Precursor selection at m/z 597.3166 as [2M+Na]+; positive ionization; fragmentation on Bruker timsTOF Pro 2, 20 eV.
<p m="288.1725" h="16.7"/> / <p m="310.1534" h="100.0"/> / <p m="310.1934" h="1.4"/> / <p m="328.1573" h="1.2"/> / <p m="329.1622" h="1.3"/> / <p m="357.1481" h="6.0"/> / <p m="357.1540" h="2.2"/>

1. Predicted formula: C16H21N3O2
2. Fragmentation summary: 310.1534 C16H21N3NaO2+
